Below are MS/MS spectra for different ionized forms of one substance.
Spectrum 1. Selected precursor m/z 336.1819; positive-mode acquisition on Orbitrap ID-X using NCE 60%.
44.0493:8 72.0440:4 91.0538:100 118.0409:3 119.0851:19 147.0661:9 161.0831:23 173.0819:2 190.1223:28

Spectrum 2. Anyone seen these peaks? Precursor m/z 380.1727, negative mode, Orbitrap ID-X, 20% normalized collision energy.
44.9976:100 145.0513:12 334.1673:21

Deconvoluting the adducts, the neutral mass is 335.1746 from 336.1819 as [M+H]+, 335.1745 from 380.1727 as [M+HCOO]-.
Formula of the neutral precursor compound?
C19H21N5O
Peak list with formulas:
from the [M+HCOO]- precursor, 334.1673 C19H20N5O-; 145.0513 C7H5N4-
Candidate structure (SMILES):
CCC(C(=O)NCCn1ccc(-c2cnccn2)n1)c1ccccc1
